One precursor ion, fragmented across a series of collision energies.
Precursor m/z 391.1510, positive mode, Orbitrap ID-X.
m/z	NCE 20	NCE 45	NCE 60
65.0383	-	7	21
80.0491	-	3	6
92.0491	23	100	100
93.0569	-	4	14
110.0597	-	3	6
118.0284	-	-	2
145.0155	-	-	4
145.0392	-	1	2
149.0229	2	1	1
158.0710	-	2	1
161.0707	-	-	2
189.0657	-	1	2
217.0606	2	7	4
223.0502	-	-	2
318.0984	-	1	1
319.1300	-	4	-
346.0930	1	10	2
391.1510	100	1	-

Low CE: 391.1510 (C20H19N6O3+) most intense. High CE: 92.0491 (C6H6N+) most intense.
{"adduct": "[M+H]+", "fragments": "93.0569 C6H7N+; 92.0491 C6H6N+", "formula": "C20H18N6O3", "smiles": "c1(NC(=O)c2ccc3c(=O)n(CC)c(=O)[nH]c3c2)cnn(Cc2cccnc2)c1"}
